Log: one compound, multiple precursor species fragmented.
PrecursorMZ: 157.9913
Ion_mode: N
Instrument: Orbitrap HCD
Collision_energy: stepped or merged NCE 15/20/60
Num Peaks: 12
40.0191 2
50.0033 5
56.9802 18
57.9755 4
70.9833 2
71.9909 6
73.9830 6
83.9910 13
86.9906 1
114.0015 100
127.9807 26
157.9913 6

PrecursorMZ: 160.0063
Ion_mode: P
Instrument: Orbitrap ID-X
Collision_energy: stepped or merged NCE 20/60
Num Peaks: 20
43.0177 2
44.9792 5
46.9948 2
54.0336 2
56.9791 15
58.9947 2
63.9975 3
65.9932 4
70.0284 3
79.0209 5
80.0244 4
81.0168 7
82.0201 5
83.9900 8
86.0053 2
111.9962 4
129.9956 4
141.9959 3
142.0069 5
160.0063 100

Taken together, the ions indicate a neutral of 158.9986 from 157.9913 as [M-H]-; 158.9990 from 160.0063 as [M+H]+.
{"formula": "C5H5NO3S", "fragments": "from the [M+H]+ precursor, 129.9956 C4H4NO2S+, 83.9900 C3H2NS+", "smiles": "OC(=O)c1csc(CO)n1"}
